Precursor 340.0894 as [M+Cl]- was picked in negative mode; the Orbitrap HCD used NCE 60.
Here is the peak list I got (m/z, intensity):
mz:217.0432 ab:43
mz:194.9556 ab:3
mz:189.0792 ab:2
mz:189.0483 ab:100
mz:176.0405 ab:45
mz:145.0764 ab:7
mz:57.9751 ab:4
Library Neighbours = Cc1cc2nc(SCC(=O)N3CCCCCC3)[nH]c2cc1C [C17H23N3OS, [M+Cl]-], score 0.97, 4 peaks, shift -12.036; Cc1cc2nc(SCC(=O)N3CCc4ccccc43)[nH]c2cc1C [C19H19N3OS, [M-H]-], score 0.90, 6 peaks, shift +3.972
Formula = C15H19N3O2S
Precursor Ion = C15H19ClN3O2S-
Smiles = Cc1ccc2[nH]c(SCC(=O)N3CCOCC3)nc2c1C
